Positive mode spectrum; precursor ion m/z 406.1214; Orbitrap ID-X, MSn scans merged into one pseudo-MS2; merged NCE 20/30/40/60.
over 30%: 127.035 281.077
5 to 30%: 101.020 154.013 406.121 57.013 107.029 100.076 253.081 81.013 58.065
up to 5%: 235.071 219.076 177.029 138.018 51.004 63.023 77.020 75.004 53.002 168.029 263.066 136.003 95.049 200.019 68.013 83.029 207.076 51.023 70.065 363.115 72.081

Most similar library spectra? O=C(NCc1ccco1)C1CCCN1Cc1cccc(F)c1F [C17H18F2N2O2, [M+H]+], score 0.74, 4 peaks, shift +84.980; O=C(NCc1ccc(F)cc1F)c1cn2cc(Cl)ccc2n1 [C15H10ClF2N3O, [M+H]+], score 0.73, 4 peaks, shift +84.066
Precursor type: [M+H]+
Which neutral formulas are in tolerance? C19H17F2N3O5 (+1.2 ppm), C8H21F5N7O2PS (+1.5 ppm), C13H19N5O10 (+2.3 ppm), C22H17ClFN5 (-3.8 ppm), C16H24ClN3O5S (+4.0 ppm); 86 CHNOPSFCl formulas within 5 ppm
Candidate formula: C19H17F2N3O5
For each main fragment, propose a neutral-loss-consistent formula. 235.071 C11H11N2O4+; 219.076 C11H11N2O3+; 177.029 C8H5N2O3+; 138.018 C6H4NO3+; 107.029 C7H4F+; 100.076 C5H10NO+; 63.023 C5H3+; 58.065 C3H8N+
Putative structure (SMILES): CC1COC2Cn3cc(C(=O)NCc4ccc(F)cc4F)c(=O)c(O)c3C(=O)N12
Proposed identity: Cabotegravir
